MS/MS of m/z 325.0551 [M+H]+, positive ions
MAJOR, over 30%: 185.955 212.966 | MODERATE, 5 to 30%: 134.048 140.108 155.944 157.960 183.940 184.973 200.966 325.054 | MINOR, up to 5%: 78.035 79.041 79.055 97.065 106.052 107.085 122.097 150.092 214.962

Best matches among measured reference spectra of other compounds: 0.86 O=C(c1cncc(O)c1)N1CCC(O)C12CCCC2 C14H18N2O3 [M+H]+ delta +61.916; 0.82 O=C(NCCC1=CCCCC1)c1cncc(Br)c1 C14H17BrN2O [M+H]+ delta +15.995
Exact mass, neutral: 324.0473
Formula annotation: C14H17BrN2O2
Can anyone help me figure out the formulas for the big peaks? 212.966 C7H6BrN2O+; 185.955 C6H5BrNO+; 183.940 C6H3BrNO+; 157.960 C5H5BrN+; 140.108 C8H14NO+
Determine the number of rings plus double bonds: 7
Candidate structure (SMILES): C1CCCC12C(O)CCN2C(=O)c1cncc(Br)c1
Instrument: Bruker timsTOF Pro 2
Collision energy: 40 eV
CCS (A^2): 171.8
